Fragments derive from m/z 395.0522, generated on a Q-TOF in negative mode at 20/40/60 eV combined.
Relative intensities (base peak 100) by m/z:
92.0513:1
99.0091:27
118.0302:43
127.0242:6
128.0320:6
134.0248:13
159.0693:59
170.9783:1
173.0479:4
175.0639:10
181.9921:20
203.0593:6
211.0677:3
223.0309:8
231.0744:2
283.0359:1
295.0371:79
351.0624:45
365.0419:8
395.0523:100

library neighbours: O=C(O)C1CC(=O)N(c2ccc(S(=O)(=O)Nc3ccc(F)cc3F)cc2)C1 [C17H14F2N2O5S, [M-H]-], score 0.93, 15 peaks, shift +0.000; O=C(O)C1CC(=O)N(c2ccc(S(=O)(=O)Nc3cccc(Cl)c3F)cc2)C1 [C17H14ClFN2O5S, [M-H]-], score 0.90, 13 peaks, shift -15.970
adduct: [M-H]-
candidate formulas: C17H14F2N2O5S (+0.8 ppm), C9H10F6N6O5 (-5.6 ppm), C14H24Cl2F2O2S2 (+8.1 ppm); 233 CHNOPSFCl formulas within 10 ppm
formula: C17H14F2N2O5S
fragments: 365.0419 C16H11F2N2O4S-, 351.0624 C16H13F2N2O3S-, 181.9921 C7H4NO3S-, 175.0639 C10H9NO2-, 159.0693 C10H9NO-, 128.0320 C6H4F2N-, 118.0302 C7H4NO-, 99.0091 C4H3O3-
smiles: O=C(O)C1CC(=O)N(c2ccc(S(=O)(=O)Nc3c(F)cccc3F)cc2)C1
name: 1-{4-[(2,6-difluorophenyl)sulfamoyl]phenyl}-5-oxopyrrolidine-3-carboxylic acid
